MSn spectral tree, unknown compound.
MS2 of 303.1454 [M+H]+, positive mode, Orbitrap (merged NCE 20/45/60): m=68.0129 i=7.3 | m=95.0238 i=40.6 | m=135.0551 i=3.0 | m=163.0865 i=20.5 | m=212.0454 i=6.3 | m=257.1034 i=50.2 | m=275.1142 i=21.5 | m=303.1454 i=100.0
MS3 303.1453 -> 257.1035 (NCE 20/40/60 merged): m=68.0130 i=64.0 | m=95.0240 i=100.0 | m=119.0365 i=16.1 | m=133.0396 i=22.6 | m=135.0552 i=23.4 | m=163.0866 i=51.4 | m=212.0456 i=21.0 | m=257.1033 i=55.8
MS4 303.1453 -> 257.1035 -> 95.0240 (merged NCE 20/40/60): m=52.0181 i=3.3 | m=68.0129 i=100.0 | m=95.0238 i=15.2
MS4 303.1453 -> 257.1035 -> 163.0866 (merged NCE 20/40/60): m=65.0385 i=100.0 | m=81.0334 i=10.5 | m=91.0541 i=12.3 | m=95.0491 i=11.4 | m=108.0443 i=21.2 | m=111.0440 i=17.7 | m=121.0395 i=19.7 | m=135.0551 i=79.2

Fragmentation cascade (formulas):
C15H19N4O3+ -(C2H6O)-> C13H13N4O2+
{"formula": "C15H18N4O3", "smiles": "CCOC(=O)c1cnc(Nc2ccc(OCC)cc2)nc1N"}
